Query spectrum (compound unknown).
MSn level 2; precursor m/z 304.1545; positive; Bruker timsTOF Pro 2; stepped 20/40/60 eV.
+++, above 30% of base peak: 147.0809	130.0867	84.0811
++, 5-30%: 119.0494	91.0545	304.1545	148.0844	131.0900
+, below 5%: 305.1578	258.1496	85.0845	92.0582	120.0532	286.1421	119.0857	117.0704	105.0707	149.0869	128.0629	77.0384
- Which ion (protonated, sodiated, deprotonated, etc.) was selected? [M+H]+
- Proposed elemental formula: C17H21NO4
- Best-matching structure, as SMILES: c1cc2c(cc1CC(=O)N1CCCCC1C(=O)O)CCCO2
